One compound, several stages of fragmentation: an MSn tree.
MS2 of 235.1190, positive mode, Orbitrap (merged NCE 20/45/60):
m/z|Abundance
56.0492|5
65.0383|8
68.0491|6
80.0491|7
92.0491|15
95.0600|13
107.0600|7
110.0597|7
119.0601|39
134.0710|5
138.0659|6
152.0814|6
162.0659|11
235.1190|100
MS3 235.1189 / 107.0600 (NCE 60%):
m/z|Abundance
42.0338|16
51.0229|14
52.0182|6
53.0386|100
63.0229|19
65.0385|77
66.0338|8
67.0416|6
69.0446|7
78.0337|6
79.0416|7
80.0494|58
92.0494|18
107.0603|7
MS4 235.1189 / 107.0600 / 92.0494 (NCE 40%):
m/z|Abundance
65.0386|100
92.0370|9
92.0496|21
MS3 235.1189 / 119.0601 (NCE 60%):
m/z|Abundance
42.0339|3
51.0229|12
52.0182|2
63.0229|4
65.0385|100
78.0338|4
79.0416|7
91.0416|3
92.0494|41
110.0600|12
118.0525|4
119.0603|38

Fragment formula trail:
C11H15N4O2+, minus C5H8N2O2 gives C6H7N2+, minus HN gives C6H6N+
In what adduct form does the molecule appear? [M+H]+. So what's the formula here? C11H14N4O2. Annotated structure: CCc1nccn1-c1c(C(=O)O)c(C)nn1C.
